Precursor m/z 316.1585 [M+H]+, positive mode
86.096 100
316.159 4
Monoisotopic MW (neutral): 315.1518. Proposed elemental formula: C16H21N5S. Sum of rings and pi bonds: 9. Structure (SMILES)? CCN(CC)Cc1nnc2sc(CCc3ccccc3)nn12. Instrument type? Orbitrap ID-X. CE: NCE 20.
